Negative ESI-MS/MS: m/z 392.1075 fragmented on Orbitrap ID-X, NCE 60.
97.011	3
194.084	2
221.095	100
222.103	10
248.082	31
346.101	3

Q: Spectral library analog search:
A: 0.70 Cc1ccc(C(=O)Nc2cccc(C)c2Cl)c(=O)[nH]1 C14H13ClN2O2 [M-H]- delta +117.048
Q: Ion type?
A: [M+HCOO]-
Q: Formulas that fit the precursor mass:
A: C20H17N3OS (+0.2 ppm), C17H18FN3O2S (-3.1 ppm), C15H17F4N3S (+3.9 ppm), C25H14FN (-5.0 ppm); 41 CHNOPSFCl formulas within 5 ppm
Q: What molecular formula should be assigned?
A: C20H17N3OS
Q: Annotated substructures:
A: amide; benzene ring; thiophene; imidazole
Q: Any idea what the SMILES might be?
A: Cc1ccc2nc(-c3ccc(NC(=O)Cc4cccs4)cc3)[nH]c2c1
